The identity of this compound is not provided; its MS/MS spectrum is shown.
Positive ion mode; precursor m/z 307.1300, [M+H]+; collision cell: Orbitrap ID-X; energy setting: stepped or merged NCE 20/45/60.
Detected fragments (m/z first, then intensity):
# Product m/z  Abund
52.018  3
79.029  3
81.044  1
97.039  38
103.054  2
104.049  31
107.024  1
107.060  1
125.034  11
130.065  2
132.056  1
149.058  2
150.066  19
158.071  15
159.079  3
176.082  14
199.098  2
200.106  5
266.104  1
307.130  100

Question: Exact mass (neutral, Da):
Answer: 306.1229
Question: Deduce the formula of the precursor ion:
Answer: C16H15N6O+
Question: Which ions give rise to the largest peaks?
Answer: 200.106 C11H12N4+, 158.071 C9H8N3+, 150.066 C7H8N3O+, 52.018 C3H2N+
Question: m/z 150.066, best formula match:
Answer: C7H8N3O+
Question: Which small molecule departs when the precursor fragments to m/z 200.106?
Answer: C5H3N2O
Question: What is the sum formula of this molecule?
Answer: C16H14N6O
Question: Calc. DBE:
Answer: 13
Question: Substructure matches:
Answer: amide; benzene ring
Question: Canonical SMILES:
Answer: O=C(c1cnccn1)N1CCn2c(nnc2-c2ccccc2)C1
Question: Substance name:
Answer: [3-PHENYL-5,6-DIHYDRO[1,2,4]TRIAZOLO[4,3-A]PYRAZIN-7(8H)-YL](2-PYRAZINYL)METHANONE
